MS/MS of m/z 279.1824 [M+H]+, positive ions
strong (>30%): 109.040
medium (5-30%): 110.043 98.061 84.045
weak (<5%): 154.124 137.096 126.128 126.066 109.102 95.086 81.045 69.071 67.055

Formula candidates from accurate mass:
C14H22N4O2 (+3.0 ppm), C13H27ClN2O2 (-3.5 ppm), C14H30OS2 (+4.7 ppm), C13H26O6 (+7.9 ppm), C9H20F2N8 (-10.0 ppm); 9 CHNOPSFCl formulas within 10 ppm
Neutral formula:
C14H22N4O2
Top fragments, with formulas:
109.102 C8H13+, 109.040 C5H5N2O+, 98.061 C5H8NO+, 95.086 C7H11+, 84.045 C4H6NO+
What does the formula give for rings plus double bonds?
6
Deduced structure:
Cc1c[nH]nc1C(=O)NC1CCC(=O)NC1C(C)(C)C
Proposed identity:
N-[(2S,3R)-2-tert-butyl-6-oxopiperidin-3-yl]-4-methyl-1H-pyrazole-3-carboxamide
Instrument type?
Bruker timsTOF Pro 2
Energy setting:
40 eV
Collision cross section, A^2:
170.6
